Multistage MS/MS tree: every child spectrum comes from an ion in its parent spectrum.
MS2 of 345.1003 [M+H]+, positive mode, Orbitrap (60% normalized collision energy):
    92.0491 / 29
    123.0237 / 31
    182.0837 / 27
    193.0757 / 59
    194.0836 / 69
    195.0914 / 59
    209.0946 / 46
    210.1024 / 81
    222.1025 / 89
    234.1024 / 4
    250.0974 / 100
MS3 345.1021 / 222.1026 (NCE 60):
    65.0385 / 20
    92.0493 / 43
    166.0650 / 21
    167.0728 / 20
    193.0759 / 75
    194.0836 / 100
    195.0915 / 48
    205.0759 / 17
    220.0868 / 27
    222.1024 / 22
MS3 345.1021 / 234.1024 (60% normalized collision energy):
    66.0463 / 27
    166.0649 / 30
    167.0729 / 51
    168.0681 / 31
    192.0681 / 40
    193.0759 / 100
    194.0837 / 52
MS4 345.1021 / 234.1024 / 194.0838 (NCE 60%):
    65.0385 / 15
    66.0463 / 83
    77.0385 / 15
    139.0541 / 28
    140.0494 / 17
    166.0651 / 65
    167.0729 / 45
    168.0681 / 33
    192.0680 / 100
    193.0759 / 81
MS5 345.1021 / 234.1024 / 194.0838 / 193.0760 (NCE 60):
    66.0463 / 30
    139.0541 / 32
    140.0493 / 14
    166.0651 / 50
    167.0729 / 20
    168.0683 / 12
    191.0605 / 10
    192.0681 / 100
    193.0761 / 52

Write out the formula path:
C16H17N4O3S+, minus C2H5NO3S gives C14H12N3+
C16H17N4O3S+, minus CH5NO3S gives C15H12N3+, minus C2H2N gives C13H10N2+, minus H gives C13H9N2+
- Which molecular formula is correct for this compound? C16H16N4O3S
- Structure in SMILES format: CNS(=O)(=O)CC(=O)Nc1ccc(-n2ncc3ccccc32)cc1
